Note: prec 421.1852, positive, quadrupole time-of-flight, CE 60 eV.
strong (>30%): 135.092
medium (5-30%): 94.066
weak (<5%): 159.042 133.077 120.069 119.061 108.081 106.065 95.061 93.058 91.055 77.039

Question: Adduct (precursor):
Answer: [M+H]+
Question: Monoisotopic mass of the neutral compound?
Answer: 420.1773
Question: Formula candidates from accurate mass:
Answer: C21H23F3N4O2 (+1.5 ppm), C15H34ClN2O7P (-3.1 ppm), C19H29FO9 (-3.9 ppm), C19H31ClFN2O3P (+8.2 ppm), C15H30F2N2O7S (+8.9 ppm); 151 CHNOPSFCl formulas within 10 ppm
Question: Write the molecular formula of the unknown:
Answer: C21H23F3N4O2
Question: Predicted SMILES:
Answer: Cn1ncc2c1CCCC2NC(=O)C1CC(=O)N(Cc2cccc(C(F)(F)F)c2)C1
